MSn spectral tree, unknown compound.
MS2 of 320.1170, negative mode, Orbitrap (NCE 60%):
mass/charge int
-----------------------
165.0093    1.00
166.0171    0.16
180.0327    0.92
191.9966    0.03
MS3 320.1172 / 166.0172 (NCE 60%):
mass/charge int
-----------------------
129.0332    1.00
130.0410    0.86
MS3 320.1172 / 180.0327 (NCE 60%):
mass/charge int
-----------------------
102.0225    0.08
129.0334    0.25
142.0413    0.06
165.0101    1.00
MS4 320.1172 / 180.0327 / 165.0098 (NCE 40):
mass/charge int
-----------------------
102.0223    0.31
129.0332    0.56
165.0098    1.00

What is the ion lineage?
C16H19ClN3O2-, minus C9H14O2 gives C7H5ClN3-
C16H19ClN3O2-, minus C8H12O2 gives C8H7ClN3-, minus CH3 gives C7H4ClN3-
Give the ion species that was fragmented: [M-H]-. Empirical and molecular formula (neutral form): C16H20ClN3O2. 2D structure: c12nc(NC(=O)CCC3CCOCC3)n(C)c1cccc2Cl.
